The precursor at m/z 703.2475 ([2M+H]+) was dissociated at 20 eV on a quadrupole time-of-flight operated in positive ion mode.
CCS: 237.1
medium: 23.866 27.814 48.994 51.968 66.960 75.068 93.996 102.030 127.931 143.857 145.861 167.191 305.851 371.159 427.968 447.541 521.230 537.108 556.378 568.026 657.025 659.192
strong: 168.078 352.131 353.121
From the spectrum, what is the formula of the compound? C17H16F3N3O2. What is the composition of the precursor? C34H33F6N6O4+. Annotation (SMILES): O=C(NC1(C(F)(F)F)CCc2ccccc21)c1cc2n(n1)CCCO2.
